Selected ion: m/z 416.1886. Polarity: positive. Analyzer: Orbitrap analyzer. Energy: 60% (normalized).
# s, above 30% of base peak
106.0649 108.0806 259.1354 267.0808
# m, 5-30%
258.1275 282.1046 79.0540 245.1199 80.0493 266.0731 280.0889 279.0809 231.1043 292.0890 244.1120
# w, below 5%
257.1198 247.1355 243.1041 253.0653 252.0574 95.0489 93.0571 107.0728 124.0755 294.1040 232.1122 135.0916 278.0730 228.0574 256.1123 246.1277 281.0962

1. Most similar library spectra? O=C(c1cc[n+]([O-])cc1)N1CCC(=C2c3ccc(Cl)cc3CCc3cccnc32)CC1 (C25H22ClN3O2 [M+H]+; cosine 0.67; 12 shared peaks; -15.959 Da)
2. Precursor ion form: [M+H]+
3. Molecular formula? C26H26ClN3
4. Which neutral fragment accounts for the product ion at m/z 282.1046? C8H10N2
5. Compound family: Organoheterocyclic compounds / Benzocycloheptapyridines
6. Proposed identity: Rupatadine
7. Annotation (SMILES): Cc1cncc(CN2CCC(=C3c4ccc(Cl)cc4CCc4cccnc43)CC2)c1
